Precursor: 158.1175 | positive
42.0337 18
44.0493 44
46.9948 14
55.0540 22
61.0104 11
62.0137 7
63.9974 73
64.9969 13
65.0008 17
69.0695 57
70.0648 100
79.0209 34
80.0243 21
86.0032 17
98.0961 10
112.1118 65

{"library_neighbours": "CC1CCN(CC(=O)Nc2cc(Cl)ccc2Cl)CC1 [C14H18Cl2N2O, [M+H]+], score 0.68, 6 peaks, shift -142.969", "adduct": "[M+H]+", "formula": "C8H15NO2", "precursor_ion": "C8H16NO2+", "fragments": "112.1118 C7H14N+, 98.0961 C6H12N+, 70.0648 C4H8N+, 69.0695 C5H9+, 55.0540 C4H7+, 44.0493 C2H6N+, 42.0337 C2H4N+", "neutral_losses": "CH2O2 (formic acid (or H2O + CO)) to 112.1118, C2H4O2 (acetic acid) to 98.0961", "smiles": "CC1CCN(CC(=O)O)CC1", "name": "(4-methylpiperidin-1-yl)acetic acid", "instrument": "Orbitrap ID-X", "collision_energy": "NCE 60"}
